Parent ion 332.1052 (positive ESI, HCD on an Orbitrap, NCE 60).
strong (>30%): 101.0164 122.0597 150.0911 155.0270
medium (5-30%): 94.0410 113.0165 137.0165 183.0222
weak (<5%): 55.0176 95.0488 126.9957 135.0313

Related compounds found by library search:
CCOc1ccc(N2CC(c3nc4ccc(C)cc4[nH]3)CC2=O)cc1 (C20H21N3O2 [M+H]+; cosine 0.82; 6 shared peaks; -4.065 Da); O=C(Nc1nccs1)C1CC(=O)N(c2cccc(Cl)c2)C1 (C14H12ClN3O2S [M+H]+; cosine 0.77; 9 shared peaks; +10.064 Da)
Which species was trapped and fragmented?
[M+H]+
Which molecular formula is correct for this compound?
C16H17N3O3S
Parent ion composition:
C16H18N3O3S+
Product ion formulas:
183.0222 C7H7N2O2S+, 155.0270 C6H7N2OS+, 150.0911 C9H12NO+, 122.0597 C7H8NO+, 101.0164 C3H5N2S+
In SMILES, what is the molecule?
CCOc1ccc(N2CC(C(=O)Nc3nccs3)CC2=O)cc1
